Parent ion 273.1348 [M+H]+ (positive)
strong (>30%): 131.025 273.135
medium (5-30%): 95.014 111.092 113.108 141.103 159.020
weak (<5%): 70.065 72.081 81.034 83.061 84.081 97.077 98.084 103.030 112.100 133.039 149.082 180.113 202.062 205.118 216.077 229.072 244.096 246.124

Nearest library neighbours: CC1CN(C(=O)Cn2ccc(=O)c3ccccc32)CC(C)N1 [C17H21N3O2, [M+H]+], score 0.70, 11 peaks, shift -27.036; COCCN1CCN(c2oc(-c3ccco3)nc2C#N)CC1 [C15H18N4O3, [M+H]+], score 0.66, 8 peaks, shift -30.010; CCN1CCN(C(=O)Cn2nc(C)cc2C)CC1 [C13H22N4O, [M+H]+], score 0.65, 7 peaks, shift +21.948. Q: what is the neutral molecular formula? C14H16N4O2. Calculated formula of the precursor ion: C14H17N4O2+. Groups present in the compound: tertiary amine, nitrile, piperazine, furan. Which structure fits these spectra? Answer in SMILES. CCN1CCN(c2oc(-c3ccco3)nc2C#N)CC1. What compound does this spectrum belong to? 5-(4-ethylpiperazin-1-yl)-2-(furan-2-yl)-1,3-oxazole-4-carbonitrile. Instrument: Bruker timsTOF Pro 2. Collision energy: 20/40/60 eV combined. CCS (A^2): 168.1.
